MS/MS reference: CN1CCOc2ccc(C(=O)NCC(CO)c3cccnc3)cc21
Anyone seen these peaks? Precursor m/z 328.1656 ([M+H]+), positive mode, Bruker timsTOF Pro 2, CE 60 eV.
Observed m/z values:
148.0765 999
120.0451 627
136.0765 469
106.0657 340
92.0502 315
133.0529 314
120.0814 231
118.0658 182
176.0712 170
91.0547 169
77.0395 139
119.0730 121
CCS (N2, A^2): 182.8
